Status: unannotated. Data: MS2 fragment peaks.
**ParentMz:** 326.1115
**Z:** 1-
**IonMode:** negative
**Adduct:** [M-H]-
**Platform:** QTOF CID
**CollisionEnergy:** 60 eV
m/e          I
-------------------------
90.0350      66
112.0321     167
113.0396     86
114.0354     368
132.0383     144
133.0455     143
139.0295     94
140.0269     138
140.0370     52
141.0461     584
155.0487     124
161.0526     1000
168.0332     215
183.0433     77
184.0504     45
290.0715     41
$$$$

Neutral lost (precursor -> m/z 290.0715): CH5F
Empirical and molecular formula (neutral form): C18H15F2N3O
How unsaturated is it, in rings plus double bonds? 12
What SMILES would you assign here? CC(NC(=O)c1c[nH]nc1-c1ccccc1F)c1cccc(F)c1
